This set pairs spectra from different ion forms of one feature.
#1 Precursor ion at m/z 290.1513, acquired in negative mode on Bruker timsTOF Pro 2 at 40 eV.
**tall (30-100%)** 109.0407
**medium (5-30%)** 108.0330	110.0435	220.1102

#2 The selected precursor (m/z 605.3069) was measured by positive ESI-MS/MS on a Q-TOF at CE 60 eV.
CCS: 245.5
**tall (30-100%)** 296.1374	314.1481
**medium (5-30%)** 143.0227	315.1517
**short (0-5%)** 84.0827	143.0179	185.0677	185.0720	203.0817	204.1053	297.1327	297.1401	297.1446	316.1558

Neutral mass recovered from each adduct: 291.1586 from 290.1513 as [M-H]-; 291.1588 from 605.3069 as [2M+Na]+.
1. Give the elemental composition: C15H21N3O3
2. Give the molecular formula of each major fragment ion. from the [M-H]- precursor, 220.1102 C11H14N3O2-; 109.0407 C5H5N2O-; 108.0330 C5H4N2O-
3. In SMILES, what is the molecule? CCCC(=O)N1CCCCC1C(=O)Nc1cnccc1O
